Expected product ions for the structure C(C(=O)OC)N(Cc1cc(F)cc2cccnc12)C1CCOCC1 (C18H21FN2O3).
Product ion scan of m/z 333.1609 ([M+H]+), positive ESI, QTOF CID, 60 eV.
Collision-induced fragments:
133.045 ... 22, 134.041 ... 10, 140.050 ... 15, 159.048 ... 8, 160.056 ... 100
CCS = 173.6
